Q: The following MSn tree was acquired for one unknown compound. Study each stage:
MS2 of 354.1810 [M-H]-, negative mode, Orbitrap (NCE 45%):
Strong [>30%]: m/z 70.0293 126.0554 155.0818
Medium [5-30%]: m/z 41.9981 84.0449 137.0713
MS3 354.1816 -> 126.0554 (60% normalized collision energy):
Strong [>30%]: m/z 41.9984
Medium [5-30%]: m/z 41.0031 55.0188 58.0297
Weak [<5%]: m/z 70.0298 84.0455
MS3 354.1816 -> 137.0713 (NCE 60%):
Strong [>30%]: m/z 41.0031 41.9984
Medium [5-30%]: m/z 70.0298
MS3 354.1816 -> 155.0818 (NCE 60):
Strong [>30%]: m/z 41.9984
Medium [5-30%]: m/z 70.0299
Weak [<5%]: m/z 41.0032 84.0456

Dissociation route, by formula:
C20H24N3O3- -(C14H16N2O)-> C6H8NO2-
C20H24N3O3- -(C13H15NO2)-> C7H9N2O-
C20H24N3O3- -(C13H13NO)-> C7H11N2O2-
- Molecular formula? C20H25N3O3
- SMILES: CC1(C(=O)NC2CC(=O)N(C3CC3c3ccccc3)C2)CCC(=O)NC1
